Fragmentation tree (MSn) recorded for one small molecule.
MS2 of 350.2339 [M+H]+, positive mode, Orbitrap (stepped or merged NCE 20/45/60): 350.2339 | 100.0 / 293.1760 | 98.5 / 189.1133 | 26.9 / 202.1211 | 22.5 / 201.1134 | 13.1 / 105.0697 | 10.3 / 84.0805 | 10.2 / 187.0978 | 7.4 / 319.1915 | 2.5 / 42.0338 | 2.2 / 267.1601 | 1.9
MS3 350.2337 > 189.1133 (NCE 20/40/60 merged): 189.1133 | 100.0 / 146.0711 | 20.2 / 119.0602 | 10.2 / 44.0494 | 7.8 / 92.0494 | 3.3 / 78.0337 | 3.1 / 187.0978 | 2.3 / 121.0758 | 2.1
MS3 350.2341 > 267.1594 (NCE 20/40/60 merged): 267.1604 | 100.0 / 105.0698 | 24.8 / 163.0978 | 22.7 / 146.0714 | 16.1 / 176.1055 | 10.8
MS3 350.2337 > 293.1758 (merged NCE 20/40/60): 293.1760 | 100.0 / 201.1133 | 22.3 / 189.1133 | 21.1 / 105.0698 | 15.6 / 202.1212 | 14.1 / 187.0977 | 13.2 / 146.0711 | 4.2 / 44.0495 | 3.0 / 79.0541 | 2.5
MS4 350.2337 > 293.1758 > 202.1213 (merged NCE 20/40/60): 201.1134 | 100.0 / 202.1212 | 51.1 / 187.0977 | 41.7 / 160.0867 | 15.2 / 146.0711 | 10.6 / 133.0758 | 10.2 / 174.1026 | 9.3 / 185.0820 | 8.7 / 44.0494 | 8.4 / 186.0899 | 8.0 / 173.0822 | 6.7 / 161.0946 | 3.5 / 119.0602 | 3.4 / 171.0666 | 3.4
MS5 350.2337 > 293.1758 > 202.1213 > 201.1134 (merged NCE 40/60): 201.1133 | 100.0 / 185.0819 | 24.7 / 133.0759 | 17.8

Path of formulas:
C21H28N5+ -(C11H15N)-> C10H13N4+
C21H28N5+ -(C5H9N)-> C16H19N4+
C21H28N5+ -(C3H7N)-> C18H21N4+ -(C7H7)-> C11H14N4+ -(H)-> C11H13N4+
{"formula": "C21H27N5", "smiles": "C1CN(C)CCN1c1ncnc2c1c(C)c(C)n2CCc1ccccc1"}
